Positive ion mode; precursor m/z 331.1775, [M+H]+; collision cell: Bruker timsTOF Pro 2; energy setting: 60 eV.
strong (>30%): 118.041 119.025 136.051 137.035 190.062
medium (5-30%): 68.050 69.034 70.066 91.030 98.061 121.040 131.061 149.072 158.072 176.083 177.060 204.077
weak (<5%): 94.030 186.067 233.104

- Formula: C17H22N4O3
- SMILES: CCC(=O)N1CCC(c2nc(-c3ccnc(OC(C)C)c3)no2)C1
